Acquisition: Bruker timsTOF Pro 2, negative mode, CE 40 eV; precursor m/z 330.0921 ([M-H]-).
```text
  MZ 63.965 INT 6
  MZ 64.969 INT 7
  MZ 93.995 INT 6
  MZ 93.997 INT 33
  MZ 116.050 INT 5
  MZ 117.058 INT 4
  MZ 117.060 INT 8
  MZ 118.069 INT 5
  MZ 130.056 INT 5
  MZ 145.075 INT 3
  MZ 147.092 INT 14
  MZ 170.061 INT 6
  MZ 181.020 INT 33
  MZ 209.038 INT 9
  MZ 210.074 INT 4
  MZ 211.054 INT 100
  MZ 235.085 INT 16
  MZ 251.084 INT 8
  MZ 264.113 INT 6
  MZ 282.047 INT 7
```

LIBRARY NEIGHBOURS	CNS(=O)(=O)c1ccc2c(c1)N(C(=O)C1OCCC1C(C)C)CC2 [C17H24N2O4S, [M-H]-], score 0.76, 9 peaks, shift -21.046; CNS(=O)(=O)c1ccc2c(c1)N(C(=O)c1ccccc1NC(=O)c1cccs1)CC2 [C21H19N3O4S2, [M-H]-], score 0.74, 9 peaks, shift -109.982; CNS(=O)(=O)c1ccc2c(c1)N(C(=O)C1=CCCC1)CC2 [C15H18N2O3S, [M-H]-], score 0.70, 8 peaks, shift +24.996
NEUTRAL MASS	331.0991
CANDIDATE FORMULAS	C11H20F2NO6P (-0.8 ppm), C16H17N3O3S (+0.9 ppm), C12H20ClF2NO5 (-1.3 ppm), C12H16F2N5O2P (-4.8 ppm), C12H13N9OS (+9.1 ppm); 65 CHNOPSFCl formulas within 10 ppm
FORMULA	C16H17N3O3S
PRECURSOR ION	C16H16N3O3S-
FRAGMENTS	282.047 C15H10N2O2S-, 211.054 C9H11N2O2S-, 209.038 C9H9N2O2S-, 181.020 C8H7NO2S-, 147.092 C9H11N2-, 116.050 C8H6N-, 93.997 CH4NO2S-, 64.969 HO2S-
SMILES	CNS(=O)(=O)c1ccc2c(c1)N(C(=O)c1ccc(C)nc1)CC2
NAME	N-methyl-1-(6-methylpyridine-3-carbonyl)-2,3-dihydro-1H-indole-6-sulfonamide
